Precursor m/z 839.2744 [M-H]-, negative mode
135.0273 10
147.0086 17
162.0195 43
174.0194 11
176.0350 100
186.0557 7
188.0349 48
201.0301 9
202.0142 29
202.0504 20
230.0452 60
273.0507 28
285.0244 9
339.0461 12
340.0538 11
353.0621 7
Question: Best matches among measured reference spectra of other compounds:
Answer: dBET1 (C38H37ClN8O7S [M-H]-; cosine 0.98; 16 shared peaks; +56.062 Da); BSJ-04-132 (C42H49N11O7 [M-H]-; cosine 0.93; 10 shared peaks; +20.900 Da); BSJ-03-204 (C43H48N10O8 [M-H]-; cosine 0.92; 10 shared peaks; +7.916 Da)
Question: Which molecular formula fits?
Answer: C42H45ClN8O7S
Question: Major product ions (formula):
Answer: 176.0350 C9H6NO3-; 174.0194 C9H4NO3-; 162.0195 C8H4NO3-; 147.0086 C8H3O3-
Question: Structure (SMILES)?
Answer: Cc1sc2c(c1C)C(c1ccc(Cl)cc1)=NC(CC(=O)NCCCCCCCCNC(=O)COc1cccc3c1C(=O)N(C1CCC(=O)NC1=O)C3=O)c1nnc(C)n1-2
Question: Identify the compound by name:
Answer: dBET6
Question: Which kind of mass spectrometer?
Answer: Orbitrap ID-X
Question: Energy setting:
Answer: 60% (normalized)
